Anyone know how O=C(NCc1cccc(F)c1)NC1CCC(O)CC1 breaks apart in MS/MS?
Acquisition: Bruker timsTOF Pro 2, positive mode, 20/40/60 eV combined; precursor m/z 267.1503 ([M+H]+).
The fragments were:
strong (>30%): 109.046 [C7H6F+] 169.078 [C8H10FN2O+] 267.151 [C14H20FN2O2+]
medium (5-30%): 81.071 [C6H9+] 83.031 98.098 [C6H12N+] 126.072 [C7H9FN+]
weak (<5%): 79.056 249.140 [C14H18FN2O+]
